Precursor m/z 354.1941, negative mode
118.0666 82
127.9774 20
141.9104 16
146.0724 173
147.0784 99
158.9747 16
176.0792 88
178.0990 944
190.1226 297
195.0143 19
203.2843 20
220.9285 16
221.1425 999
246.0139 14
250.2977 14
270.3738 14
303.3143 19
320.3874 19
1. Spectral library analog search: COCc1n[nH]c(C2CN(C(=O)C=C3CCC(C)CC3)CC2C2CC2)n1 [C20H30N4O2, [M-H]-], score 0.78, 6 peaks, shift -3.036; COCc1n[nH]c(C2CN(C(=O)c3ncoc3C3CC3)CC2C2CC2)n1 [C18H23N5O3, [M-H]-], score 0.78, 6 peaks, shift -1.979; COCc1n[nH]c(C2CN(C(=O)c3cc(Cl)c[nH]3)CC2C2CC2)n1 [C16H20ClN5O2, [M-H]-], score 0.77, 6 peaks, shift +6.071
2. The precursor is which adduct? [M-H]-
3. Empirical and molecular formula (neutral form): C19H25N5O2
4. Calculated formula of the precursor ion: C19H24N5O2-
5. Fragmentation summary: 221.1425 C11H17N4O-; 178.0990 C9H12N3O-; 147.0784 C8H9N3-; 146.0724 C8H8N3-; 118.0666 C8H8N-
6. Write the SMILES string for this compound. C1CC1C1CN(C(=O)c2[nH]ccc2C2CC2)CC1c1nc(COC)n[nH]1
7. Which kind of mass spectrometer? Bruker timsTOF Pro 2
8. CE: 60 eV
9. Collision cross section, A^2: 201.2
